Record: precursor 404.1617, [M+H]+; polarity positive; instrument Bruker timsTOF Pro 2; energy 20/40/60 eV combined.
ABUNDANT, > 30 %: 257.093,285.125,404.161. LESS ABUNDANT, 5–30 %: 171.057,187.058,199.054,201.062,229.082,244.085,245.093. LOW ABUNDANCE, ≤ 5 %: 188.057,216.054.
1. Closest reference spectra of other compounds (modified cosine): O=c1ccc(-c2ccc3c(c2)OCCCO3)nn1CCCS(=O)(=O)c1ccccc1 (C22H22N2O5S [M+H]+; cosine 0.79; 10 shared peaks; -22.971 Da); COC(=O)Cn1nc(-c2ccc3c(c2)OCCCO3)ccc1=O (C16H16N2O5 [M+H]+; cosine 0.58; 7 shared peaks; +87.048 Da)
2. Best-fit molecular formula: C23H21N3O4
3. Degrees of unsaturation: 15
4. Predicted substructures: nitrile; benzene ring
5. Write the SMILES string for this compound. c1cc(C#N)ccc1OCCCn1nc(-c2ccc3c(c2)OCCCO3)ccc1=O
6. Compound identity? 4-{3-[3-(3,4-dihydro-2H-1,5-benzodioxepin-7-yl)-6-oxo-1,6-dihydropyridazin-1-yl]propoxy}benzonitrile
